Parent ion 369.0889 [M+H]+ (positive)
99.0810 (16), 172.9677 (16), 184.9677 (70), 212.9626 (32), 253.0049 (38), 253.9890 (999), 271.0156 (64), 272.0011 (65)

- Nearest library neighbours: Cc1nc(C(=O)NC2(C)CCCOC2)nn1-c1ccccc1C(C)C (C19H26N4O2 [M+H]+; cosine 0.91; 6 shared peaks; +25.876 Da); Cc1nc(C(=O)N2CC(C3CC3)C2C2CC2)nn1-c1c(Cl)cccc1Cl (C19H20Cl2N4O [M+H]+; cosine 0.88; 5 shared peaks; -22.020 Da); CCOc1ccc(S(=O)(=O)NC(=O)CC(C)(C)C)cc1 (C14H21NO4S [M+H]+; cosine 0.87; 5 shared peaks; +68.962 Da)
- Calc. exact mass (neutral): 368.0807
- Formulas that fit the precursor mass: C13H18ClF5O4 (+0.7 ppm), C16H18Cl2N4O2 (+2.6 ppm), C15H26ClO2PS2 (+4.3 ppm), C11H18Cl2F4N4O (+6.1 ppm), C24H13FO3 (-8.8 ppm); 159 CHNOPSFCl formulas within 10 ppm
- What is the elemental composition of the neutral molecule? C16H18Cl2N4O2
- Formula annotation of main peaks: 271.0156 C10H9Cl2N4O+, 253.9890 C10H6Cl2N3O+
- State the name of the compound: 1-(2,6-dichlorophenyl)-N-(3-ethyloxolan-3-yl)-5-methyl-1H-1,2,4-triazole-3-carboxamide
- What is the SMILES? CCC1(NC(=O)c2nc(C)n(-c3c(Cl)cccc3Cl)n2)CCOC1
- Which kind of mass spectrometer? Bruker timsTOF Pro 2
- Energy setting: 40 eV
- CCS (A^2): 184.3
